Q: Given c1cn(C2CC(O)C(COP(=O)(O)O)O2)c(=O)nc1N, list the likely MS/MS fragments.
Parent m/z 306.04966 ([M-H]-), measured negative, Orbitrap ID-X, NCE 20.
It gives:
peakList <- data.frame(m_z = c(306.04875, 78.95843, 195.00552, 96.96901, 263.04288, 176.99496, 110.03535),
  int = c(100, 49, 34, 15, 8, 8, 6),
  label = c("C9H13N3O7P-", "O3P-", NA, "H2O4P-", "C8H12N2O6P-", NA, "C4H4N3O-"))
